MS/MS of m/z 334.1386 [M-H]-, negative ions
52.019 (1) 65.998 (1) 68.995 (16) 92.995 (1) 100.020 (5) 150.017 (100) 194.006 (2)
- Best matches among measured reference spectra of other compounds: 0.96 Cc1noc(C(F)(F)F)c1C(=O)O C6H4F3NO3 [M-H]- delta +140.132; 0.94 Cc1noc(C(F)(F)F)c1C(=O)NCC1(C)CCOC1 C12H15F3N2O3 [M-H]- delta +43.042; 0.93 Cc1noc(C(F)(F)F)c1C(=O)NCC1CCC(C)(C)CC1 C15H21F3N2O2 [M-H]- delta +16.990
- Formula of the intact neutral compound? C14H20F3N3O3
- SMILES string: Cc1noc(C(F)(F)F)c1C(=O)NCC(C)(C)N1CCOCC1
- Compound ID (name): 3-methyl-N-[2-methyl-2-(morpholin-4-yl)propyl]-5-(trifluoromethyl)-1,2-oxazole-4-carboxamide
- Which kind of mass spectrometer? Orbitrap ID-X
- Energy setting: NCE 30
